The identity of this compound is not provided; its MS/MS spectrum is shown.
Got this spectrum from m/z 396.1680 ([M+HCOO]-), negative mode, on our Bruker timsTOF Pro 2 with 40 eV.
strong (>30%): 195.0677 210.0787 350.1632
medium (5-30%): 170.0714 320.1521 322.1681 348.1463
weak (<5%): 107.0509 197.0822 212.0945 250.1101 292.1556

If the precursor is [M+HCOO]-, then M = 396.1680 - 44.9982 = 351.1698 Da.
For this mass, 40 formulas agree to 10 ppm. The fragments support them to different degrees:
C19H21N5O2 +0.8 ppm, 100%
C17H26N3O3P -3.9 ppm, 100%
C18H26ClN3O2 -4.4 ppm, 100%
Equal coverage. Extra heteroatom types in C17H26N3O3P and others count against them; C19H21N5O2 stands (+0.8 ppm, RDBE 12).
Major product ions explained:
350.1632 C19H20N5O2-, loss of formic acid from the adduct (CH2O2)
322.1681 C18H20N5O-, loss of C2H2O3
320.1521 C18H18N5O-, loss of C2H4O3
250.1101 C14H12N5-, loss of C6H10O4
212.0945 C11H10N5-, loss of C9H12O4
210.0787 C11H8N5-, loss of C9H14O4
195.0677 C11H7N4-, loss of C9H15NO4
Structural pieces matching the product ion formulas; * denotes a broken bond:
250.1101 *CC(*)CNc1ccc2nnc(-c3ccccc3)n2n1
212.0945 *Nc1ccc2nnc(-c3ccccc3)n2n1
210.0787 *Nc1ccc2nnc(-c3ccccc3)n2n1
195.0677 *c1ccc2nnc(-c3ccccc3)n2n1
Match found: C19H21N5O2 / OC1C2CC(CNc3ccc4nnc(-c5ccccc5)n4n3)C(C2)C1O
